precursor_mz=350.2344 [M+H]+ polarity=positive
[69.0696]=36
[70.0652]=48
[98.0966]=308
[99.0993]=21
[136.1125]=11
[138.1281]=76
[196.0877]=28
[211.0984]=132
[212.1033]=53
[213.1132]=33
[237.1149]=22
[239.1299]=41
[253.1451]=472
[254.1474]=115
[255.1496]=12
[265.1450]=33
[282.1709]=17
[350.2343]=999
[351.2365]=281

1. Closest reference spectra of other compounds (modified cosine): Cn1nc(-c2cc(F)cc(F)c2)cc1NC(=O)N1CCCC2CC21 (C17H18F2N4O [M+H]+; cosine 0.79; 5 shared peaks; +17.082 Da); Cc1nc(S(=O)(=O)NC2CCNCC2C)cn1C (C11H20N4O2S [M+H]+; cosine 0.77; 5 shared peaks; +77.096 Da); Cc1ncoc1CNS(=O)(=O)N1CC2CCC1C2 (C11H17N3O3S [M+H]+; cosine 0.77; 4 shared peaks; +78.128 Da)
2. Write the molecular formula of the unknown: C21H27N5
3. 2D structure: n1c(-c2cccnc2)nc(NCC2CCN2C2CCCC2)c2c1CCC2
4. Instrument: Bruker timsTOF Pro 2
5. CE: stepped 20/40/60 eV
6. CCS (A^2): 181.6
